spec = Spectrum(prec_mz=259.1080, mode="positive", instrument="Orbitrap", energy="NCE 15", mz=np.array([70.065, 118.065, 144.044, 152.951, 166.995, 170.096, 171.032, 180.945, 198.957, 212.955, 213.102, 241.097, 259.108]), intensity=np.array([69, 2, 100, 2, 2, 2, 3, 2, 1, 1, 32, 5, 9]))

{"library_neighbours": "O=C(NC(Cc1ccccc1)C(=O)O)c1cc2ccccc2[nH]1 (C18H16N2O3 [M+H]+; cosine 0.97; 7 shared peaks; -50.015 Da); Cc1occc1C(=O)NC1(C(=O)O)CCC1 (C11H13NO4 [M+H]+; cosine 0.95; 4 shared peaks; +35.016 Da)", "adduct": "[M+H]+", "neutral_mass": "258.1004", "candidate_formulas": "C14H14N2O3 (+1.1 ppm), C8H20Cl2N4O (-2.7 ppm), C11H18ClF3O (+3.5 ppm); 11 CHNOPSFCl formulas within 5 ppm", "formula": "C14H14N2O3", "precursor_ion": "C14H15N2O3+", "fragments": "213.102 C13H13N2O+, 144.044 C9H6NO+, 70.065 C4H8N+", "name": "1-(1H-indole-2-amido)cyclobutane-1-carboxylic acid", "smiles": "O=C(NC1(C(=O)O)CCC1)c1cc2ccccc2[nH]1"}
